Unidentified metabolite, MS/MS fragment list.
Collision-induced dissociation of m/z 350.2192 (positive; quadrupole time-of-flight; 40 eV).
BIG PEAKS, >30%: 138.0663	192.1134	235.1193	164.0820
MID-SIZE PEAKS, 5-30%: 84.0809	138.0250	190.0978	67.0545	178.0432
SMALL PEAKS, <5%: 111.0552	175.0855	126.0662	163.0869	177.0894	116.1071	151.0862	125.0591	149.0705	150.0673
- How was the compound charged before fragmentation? [M+H]+
- Which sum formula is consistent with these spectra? C17H27N5O3
- 2D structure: COC1(CNC(=O)NC2CCN(c3nccn(C)c3=O)CC2)CCC1
